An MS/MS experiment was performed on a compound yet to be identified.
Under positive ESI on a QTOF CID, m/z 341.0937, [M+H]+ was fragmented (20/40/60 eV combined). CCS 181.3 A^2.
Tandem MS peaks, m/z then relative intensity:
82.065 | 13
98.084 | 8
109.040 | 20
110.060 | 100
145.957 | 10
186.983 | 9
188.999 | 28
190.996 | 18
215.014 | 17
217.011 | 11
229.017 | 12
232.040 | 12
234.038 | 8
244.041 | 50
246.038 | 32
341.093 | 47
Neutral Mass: 340.0858
Fragments: 244.041 C10H12Cl2N3+, 188.999 C7H7Cl2N2+, 110.060 C6H8NO+
Formula: C15H18Cl2N4O
Groups: tertiary amine; aniline nitrogen; pyridine; piperazine; aryl chloride
Smiles: C1CN(Cc2nc(C)c(C)o2)CCN1c1ncc(Cl)cc1Cl
